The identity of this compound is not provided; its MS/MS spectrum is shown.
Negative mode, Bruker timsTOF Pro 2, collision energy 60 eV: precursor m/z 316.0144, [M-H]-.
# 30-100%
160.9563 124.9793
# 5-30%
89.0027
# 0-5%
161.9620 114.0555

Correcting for [M-H]-, the parent compound comes out at 316.0144 + 1.0073 = 317.0217 Da.
My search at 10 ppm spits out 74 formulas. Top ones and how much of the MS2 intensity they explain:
C13H13Cl2NO4 -1.5 ppm, 99%
C7H14Cl2N5O3P +1.7 ppm, 100%
C7H10F3N5O2S2 -3.5 ppm, 100%
C11H11NO8S +3.6 ppm, 100%
C9H8FN5O5S -4.2 ppm, 100%
Tied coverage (C13H13Cl2NO4 / C11H11NO8S). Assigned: C13H13Cl2NO4 | -1.5 ppm | RDBE 7
Observed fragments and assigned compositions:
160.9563 C6H3Cl2O-, loss of C7H9NO3
124.9793 C6H2ClO-, loss of C7H10ClNO3
89.0027 C6HO-, loss of C7H11Cl2NO3
Substructures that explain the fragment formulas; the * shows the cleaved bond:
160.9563 *Oc1ccc(Cl)cc1Cl
Confirmed: O=C(COc1ccc(Cl)cc1Cl)NC(C(=O)O)C1CC1 (C13H13Cl2NO4).
